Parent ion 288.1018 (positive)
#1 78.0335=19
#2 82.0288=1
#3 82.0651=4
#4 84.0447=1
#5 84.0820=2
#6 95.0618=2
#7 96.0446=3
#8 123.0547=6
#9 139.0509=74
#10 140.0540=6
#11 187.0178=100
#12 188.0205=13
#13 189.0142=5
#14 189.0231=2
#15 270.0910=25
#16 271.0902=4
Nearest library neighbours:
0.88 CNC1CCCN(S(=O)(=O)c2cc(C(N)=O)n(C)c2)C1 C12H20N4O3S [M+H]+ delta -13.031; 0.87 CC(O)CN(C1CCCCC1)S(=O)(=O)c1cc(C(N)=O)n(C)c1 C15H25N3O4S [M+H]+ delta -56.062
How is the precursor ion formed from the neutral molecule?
[M+H]+
Neutral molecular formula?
C11H17N3O4S
Ring/double-bond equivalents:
5
Report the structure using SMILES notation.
Cn1cc(S(=O)(=O)N2CCC(C)(O)C2)cc1C(N)=O
So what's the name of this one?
4-[(3-hydroxy-3-methylpyrrolidin-1-yl)sulfonyl]-1-methyl-1H-pyrrole-2-carboxamide
Instrument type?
Bruker timsTOF Pro 2
CE:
20/40/60 eV combined
CCS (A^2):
164.3
